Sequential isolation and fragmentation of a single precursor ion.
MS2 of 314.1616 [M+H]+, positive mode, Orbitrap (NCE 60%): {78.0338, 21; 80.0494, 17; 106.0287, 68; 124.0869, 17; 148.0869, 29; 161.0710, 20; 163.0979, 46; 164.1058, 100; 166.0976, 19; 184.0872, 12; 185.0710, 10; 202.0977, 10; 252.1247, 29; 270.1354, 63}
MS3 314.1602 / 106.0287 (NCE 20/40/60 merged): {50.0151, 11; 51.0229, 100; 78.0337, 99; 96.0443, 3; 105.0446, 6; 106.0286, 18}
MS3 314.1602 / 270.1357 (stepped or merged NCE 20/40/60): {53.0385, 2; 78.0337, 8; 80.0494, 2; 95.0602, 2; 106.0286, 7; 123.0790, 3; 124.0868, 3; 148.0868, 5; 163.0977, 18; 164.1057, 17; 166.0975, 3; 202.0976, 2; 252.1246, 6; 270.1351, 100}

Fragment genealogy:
C16H20N5O2+, minus C10H16N4O gives C6H4NO+
C16H20N5O2+, minus C2H4O gives C14H16N5O+
Molecular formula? C16H19N5O2. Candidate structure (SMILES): Cc1nc(N2CCOCC2)nc(C)c1NC(=O)c1ccncc1.
